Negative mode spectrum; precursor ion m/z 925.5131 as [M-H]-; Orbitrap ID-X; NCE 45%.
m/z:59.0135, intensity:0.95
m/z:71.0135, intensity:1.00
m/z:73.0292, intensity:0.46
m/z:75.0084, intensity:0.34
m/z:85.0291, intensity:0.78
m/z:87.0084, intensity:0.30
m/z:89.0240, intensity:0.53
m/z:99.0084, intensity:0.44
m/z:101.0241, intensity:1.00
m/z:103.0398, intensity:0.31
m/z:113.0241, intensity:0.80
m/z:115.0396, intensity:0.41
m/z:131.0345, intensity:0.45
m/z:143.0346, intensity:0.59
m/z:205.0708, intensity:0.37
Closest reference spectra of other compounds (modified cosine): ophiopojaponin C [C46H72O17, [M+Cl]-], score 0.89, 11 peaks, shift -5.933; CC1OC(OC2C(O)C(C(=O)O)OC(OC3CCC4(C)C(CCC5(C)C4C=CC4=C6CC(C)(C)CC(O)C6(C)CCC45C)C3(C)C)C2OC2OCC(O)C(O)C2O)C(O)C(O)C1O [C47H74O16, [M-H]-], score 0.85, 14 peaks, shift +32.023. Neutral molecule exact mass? 926.5239. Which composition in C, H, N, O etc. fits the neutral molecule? C48H78O17. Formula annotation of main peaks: 101.0241 C4H5O3-, 71.0135 C3H3O2-, 59.0135 C2H3O2-. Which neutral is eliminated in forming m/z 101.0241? C44H72O14. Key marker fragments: 113.0241 = hexuronic-acid or hexose ring fragment; 59.0135 = acetate or sugar cross-ring ion. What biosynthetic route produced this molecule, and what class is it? Terpenoids; Triterpenoids. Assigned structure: CC1OC(OC2C(OC3C(OC4CCC5(C)C(CCC6(C)C5CC=C5C7CC(C)(C)CC(O)C7(C)CCC56C)C4(C)C)OC(C(=O)O)C(O)C3O)OC(CO)C(O)C2O)C(O)C(O)C1O. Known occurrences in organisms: Pueraria montana, Abrus precatorius.
